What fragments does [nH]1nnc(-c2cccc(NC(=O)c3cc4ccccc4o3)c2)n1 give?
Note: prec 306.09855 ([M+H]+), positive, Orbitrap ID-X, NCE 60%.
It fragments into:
over 30%: 145.02812; 89.03825
5 to 30%: 117.04446; 105.04443; 91.05392; 90.03352
up to 5%: 135.05501; 132.05537
